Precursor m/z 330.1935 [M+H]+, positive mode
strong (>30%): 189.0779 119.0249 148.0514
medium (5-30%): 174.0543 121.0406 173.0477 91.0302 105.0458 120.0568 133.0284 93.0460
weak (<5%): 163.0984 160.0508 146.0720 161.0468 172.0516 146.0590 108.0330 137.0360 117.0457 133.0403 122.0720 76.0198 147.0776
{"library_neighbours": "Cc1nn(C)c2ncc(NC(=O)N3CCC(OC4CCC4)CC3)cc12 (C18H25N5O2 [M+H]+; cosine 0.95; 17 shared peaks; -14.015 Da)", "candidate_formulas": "C16H28ClN3O2 (-2.4 ppm), C17H23N5O2 (+3.2 ppm), C22H23N3 (-9.0 ppm); 25 CHNOPSFCl formulas within 10 ppm", "formula": "C17H23N5O2", "smiles": "Cc1nn(C)c2ncc(NC(=O)NC3C4CCOC4C3(C)C)cc12", "name": "1-{1,3-dimethyl-1H-pyrazolo[3,4-b]pyridin-5-yl}-3-{7,7-dimethyl-2-oxabicyclo[3.2.0]heptan-6-yl}urea", "instrument": "Bruker timsTOF Pro 2", "collision_energy": "60 eV", "ccs": "189.8"}
